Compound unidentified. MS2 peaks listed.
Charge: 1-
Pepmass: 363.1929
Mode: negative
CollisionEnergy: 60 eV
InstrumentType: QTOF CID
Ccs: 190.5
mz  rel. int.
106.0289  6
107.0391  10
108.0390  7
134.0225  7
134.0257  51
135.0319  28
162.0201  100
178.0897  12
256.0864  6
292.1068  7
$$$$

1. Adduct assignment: [M-H]-
2. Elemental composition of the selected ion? C19H27N2O5-
3. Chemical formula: C19H28N2O5
4. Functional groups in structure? amide; alcohol; tertiary amine; benzene ring; pyrrolidine
5. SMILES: CC(C)C(NC(=O)CN1CC(O)CC1CO)c1ccc2c(c1)OCCO2
